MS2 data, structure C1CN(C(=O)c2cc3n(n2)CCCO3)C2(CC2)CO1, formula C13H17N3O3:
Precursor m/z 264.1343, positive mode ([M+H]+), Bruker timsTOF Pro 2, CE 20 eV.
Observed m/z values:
[151.051/100|194.094/8|195.079/6|264.135/46]
Ion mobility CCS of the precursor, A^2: 157.2
